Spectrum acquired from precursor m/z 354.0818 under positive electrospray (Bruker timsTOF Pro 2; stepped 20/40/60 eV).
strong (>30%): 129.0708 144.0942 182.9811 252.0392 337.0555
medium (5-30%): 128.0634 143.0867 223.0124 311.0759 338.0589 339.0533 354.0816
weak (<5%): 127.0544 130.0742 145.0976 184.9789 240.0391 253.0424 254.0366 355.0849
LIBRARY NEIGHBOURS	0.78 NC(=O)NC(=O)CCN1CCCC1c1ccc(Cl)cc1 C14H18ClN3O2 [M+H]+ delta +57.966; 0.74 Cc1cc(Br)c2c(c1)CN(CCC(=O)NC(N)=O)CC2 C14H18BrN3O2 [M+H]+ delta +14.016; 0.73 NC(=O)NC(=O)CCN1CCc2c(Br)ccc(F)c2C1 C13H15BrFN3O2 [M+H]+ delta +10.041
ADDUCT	[M+H]+
FORMULA	C15H20BrN3O2
FRAGMENTS	337.0555 C15H18BrN2O2+; 252.0392 C12H15BrN+; 182.9811 C8H8Br+; 144.0942 C11H12+; 129.0708 C10H9+
SMILES	C1CCC(c2ccc(Br)c(C)c2)N1CCC(=O)NC(N)=O
